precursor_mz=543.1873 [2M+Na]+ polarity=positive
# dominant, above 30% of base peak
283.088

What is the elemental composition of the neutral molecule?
C14H16N2OS
Exercise: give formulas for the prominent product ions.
283.088 C14H16N2NaOS+
Instrument:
Bruker timsTOF Pro 2
CE:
stepped 20/40/60 eV
Collision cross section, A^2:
233.4
